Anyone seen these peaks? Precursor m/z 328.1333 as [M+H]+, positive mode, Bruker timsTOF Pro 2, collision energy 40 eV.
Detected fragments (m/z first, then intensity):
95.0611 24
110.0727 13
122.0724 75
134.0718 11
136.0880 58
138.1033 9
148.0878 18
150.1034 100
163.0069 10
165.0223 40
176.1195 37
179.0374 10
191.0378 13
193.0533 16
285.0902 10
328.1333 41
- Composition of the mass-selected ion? C17H19ClN5+
- Determine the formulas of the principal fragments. 193.0533 C10H10ClN2+, 165.0223 C8H6ClN2+, 150.1034 C8H12N3+, 148.0878 C8H10N3+, 95.0611 C5H7N2+
- Can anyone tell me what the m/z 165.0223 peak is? C8H6ClN2+
- What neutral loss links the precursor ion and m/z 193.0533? C7H9N3
- Identify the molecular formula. C17H18ClN5
- What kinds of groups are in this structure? aniline nitrogen, nitrile, benzene ring, aryl chloride
- Identified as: 2-chloro-4-[4-(6-methylpyridazin-3-yl)-1,4-diazepan-1-yl]benzonitrile
- Resolved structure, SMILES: Cc1ccc(N2CCCN(c3ccc(C#N)c(Cl)c3)CC2)nn1
